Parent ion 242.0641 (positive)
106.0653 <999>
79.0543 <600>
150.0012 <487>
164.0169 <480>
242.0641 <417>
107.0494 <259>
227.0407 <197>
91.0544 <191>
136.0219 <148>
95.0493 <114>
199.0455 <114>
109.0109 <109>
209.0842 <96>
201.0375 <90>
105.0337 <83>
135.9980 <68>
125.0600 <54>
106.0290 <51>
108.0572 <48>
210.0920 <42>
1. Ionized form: [M+H]+
2. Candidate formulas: C11H12FNO2S (-1.9 ppm), C8H10F3NO4 (+2.6 ppm), C14H11NOS (+2.9 ppm); 5 CHNOPSFCl formulas within 5 ppm
3. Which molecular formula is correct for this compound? C14H11NOS
4. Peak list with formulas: 227.0407 C13H9NOS+; 199.0455 C12H9NS+; 150.0012 C7H4NOS+; 91.0544 C7H7+; 79.0543 C6H7+
5. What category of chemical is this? Organoheterocyclic compounds / Benzothiazoles
6. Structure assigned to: PBIT
7. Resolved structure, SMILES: Cc1ccc(-n2sc3ccccc3c2=O)cc1
8. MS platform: Orbitrap ID-X
9. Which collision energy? NCE 45
